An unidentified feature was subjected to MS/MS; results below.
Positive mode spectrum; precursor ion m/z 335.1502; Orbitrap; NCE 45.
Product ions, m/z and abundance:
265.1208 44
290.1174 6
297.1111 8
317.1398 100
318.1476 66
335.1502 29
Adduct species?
[M+H]+
Determine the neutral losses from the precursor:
H2O (water) to 317.1398
Formula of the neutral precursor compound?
C19H18N4O2
Functional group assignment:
alcohol, benzene ring, pyridine, pyrazole
SMILES:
OCCn1cc(-c2ccc3c(c2)CCC3=NO)c(-c2ccncc2)n1
